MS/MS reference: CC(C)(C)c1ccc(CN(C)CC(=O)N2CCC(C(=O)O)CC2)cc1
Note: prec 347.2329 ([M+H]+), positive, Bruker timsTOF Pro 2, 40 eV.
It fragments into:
m/z | Height | label
105.070 | 107 | C8H9+
117.071 | 61 | C9H9+
119.086 | 123 | C9H11+
132.094 | 167 | C10H12+
147.117 | 1000 | C11H15+
CCS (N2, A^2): 189.4
